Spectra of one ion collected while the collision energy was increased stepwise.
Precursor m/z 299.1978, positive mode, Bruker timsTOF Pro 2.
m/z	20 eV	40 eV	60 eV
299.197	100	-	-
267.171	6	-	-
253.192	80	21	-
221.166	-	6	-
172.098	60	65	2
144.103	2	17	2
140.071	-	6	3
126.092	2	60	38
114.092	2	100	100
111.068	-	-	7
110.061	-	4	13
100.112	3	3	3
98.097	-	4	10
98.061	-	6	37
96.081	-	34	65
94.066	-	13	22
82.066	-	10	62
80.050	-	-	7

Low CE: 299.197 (C15H27N2O4+) most intense. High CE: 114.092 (C6H12NO+) most intense.
Adduct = [M+H]+
Fragments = 253.192 C14H25N2O2+; 172.098 C8H14NO3+; 144.103 C7H14NO2+; 126.092 C7H12NO+; 114.092 C6H12NO+; 110.061 C6H8NO+; 98.061 C5H8NO+; 96.081 C6H10N+
Formula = C15H26N2O4
Smiles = COCC1(C(=O)O)CCCN1CC(=O)N1CCCCCC1
Name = 1-[2-(azepan-1-yl)-2-oxoethyl]-2-(methoxymethyl)pyrrolidine-2-carboxylic acid
